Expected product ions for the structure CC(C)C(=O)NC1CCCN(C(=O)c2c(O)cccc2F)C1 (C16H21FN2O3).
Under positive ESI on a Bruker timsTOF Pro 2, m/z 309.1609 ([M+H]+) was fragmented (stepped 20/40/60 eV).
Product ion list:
ProductMz|rel. int.|Annotation
83.029|6|C5H4F+
84.081|87|C5H10N+
111.024|2|C6H4FO+
139.019|58|C7H4FO2+
154.123|8|C9H16NO+
171.150|100|C9H19N2O+
212.093|4|
222.093|25|C12H13FNO2+
239.120|73|C12H16FN2O2+
240.104|3|
309.161|58|C16H22FN2O3+
Ion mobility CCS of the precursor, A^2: 167.7
